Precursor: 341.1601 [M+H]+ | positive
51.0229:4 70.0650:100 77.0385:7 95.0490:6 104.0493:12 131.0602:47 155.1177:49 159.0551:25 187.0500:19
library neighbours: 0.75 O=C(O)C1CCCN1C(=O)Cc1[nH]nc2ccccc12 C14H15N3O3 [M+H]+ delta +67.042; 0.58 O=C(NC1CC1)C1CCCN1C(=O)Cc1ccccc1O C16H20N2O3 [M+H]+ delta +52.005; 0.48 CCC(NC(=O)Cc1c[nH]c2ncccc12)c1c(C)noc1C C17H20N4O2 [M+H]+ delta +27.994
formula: C18H20N4O3
diagnostic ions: 77.0385 = phenyl; 70.0650 = pyrrolinium (proline/pyrrolidine immonium)
groups: amide, benzene ring, pyrrolidine
smiles: O=C(NC1CC1)C1CCCN1C(=O)Cn1c(=O)cnc2ccccc21
instrument: Orbitrap ID-X, MSn scans merged into one pseudo-MS2
collision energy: NCE 15/20/40/60 merged
